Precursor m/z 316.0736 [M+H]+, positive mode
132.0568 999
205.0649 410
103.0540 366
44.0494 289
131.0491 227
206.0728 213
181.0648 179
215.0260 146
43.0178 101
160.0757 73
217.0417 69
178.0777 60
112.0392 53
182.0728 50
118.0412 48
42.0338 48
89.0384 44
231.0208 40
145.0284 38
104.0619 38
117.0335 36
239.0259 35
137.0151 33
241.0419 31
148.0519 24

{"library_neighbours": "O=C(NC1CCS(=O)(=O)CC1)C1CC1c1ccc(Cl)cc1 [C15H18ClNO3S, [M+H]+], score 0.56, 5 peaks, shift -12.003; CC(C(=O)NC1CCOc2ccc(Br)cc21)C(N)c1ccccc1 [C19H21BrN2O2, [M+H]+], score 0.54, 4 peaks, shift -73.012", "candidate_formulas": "C8H16ClFN5O3P (0.0 ppm), C17H14ClNO3 (+0.3 ppm), C18H9F4N (-2.5 ppm), C9H12F3N3O6 (-4.7 ppm); 32 CHNOPSFCl formulas within 5 ppm", "formula": "C17H14ClNO3", "groups": "lactam; benzene ring; aryl chloride", "smiles": "Clc1ccc(Oc2ccccc2C2=C(O)CN(C)C2=O)cc1", "instrument": "Orbitrap ID-X", "collision_energy": "60% (normalized)"}
